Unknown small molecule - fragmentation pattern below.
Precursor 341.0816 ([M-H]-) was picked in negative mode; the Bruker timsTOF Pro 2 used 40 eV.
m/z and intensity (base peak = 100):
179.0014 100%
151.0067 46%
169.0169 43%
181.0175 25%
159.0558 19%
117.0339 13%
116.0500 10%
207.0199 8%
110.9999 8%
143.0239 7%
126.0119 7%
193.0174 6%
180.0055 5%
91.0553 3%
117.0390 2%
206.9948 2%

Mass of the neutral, [M-H]- basis: 341.0816 + 1.0073 = 342.0889 Da
formula_candidates=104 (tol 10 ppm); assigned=C17H15ClN4O2; error=+1.5 ppm; rdbe=12
Reading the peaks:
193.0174 C9H6ClN2O-, loss of C8H8N2O
181.0175 C8H6ClN2O-, loss of C9H8N2O
169.0169 C7H6ClN2O-, loss of C10H8N2O
159.0558 C9H7N2O-, loss of C8H7ClN2O
151.0067 C7H4ClN2-, loss of C10H10N2O2
126.0119 C6H5ClN-, loss of C11H9N3O2
110.9999 C6H4Cl-, loss of C11H10N4O2
91.0553 C7H7-, loss of C10H7ClN4O2
Substructure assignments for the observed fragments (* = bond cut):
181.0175 *CNc1ccc(Cl)cc1C(N)=O
169.0169 *Nc1ccc(Cl)cc1C(N)=O
159.0558 *c1nnc(Cc2ccccc2)o1
126.0119 *Nc1ccc(Cl)cc1*
Answer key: 2-{[(5-benzyl-1,3,4-oxadiazol-2-yl)methyl]amino}-5-chlorobenzamide (C17H15ClN4O2); SMILES c1(C(N)=O)cc(Cl)ccc1NCc1nnc(Cc2ccccc2)o1
